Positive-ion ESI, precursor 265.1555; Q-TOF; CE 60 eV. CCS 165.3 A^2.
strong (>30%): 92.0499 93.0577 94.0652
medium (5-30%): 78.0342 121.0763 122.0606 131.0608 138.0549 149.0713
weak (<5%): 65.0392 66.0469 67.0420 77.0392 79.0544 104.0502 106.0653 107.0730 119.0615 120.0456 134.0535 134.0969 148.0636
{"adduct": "[M+H]+", "formula": "C14H20N2O3", "smiles": "Cc1ccc(C(=O)N(CC(=O)O)CC(C)(C)C)cn1"}
